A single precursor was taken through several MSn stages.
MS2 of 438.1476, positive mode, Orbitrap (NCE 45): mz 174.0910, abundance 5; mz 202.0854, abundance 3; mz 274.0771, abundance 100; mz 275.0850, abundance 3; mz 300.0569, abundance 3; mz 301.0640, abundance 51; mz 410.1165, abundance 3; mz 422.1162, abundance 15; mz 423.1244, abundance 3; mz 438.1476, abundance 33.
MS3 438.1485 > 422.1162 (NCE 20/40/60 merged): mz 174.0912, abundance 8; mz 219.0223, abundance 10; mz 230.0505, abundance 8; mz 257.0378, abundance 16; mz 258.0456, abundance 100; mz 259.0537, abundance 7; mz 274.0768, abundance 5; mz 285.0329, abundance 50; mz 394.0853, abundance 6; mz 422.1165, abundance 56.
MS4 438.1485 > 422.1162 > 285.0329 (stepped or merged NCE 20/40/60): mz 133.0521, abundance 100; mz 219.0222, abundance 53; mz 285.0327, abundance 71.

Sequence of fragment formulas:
C23H24N3O4S+ -(CH4)-> C22H20N3O4S+ -(C8H11NO)-> C14H9N2O3S+
{"adduct": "[M+H]+", "formula": "C23H23N3O4S", "smiles": "CCOc1ccccc1NC(=O)Cc1csc2nc(-c3ccc(OC)c(OC)c3)cn12", "name": "2-[6-(3,4-DIMETHOXYPHENYL)IMIDAZO[2,1-B][1,3]THIAZOL-3-YL]-N-(2-ETHOXYPHENYL)ACETAMIDE"}
